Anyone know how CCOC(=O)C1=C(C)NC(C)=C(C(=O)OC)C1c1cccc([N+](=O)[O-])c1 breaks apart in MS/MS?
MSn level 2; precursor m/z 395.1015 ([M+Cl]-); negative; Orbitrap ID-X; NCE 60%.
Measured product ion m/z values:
S [>30%]	45.9930 92.0263
M [5-30%]	55.0185 108.0213 122.0244 224.0709
W [<5%]	95.0133
